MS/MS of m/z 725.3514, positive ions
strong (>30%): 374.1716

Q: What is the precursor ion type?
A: [2M+Na]+
Q: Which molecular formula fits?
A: C18H21N7O
Q: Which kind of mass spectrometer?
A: Bruker timsTOF Pro 2
Q: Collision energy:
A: 60 eV
Q: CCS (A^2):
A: 259.7
